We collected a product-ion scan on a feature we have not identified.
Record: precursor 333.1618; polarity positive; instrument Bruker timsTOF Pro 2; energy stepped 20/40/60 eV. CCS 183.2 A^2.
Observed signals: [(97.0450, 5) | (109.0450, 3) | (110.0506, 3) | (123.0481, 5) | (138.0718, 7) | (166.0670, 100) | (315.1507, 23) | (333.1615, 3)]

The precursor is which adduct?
[M+H]+
Neutral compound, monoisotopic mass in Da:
332.1536
Parent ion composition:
C18H22FN2O3+
m/z 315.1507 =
C18H20FN2O2+
Top-ranked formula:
C18H21FN2O3
Suggested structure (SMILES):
CCOc1ccc(NC(=O)c2ccc(N(C)C)cc2F)cc1CO
